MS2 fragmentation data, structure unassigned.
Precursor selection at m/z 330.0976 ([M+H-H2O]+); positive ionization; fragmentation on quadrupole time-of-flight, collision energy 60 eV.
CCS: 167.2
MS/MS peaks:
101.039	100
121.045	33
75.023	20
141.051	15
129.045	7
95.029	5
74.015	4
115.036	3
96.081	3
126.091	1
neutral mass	347.1003
precursor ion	C15H18F2NO3S+
fragments	141.051 C8H7F2+; 121.045 C8H6F+; 101.039 C8H5+; 95.029 C6H4F+; 75.023 C6H3+
formula	C15H19F2NO4S
rdbe	6
groups	carboxylic acid; sulfonamide; benzene ring; piperidine; aryl fluoride
smiles	O=C(O)CC1CCCN(S(=O)(=O)CCc2c(F)cccc2F)C1
